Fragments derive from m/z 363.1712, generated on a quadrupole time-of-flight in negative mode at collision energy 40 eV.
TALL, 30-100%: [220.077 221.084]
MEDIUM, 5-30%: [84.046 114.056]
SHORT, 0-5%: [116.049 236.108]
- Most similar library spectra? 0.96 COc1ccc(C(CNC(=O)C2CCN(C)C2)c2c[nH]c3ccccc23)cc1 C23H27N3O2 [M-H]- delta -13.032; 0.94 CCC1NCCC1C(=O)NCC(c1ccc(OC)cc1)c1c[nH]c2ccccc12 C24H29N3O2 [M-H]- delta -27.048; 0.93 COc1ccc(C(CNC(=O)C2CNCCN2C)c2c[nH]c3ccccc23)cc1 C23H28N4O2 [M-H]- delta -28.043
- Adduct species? [M-H]-
- Formulas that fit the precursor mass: C22H24N2O3 (-0.6 ppm), C9H23F3N8O4 (-2.6 ppm), C17H24F4N2O2 (+3.0 ppm), C10H21F5N8O (+7.2 ppm); 61 CHNOPSFCl formulas within 10 ppm
- What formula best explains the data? C22H24N2O3
- Assign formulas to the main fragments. 221.084 C15H11NO-; 220.077 C15H10NO-; 114.056 C5H8NO2-
- Top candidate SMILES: COc1ccc(C(CNC(=O)C2CCOC2)c2c[nH]c3ccccc23)cc1
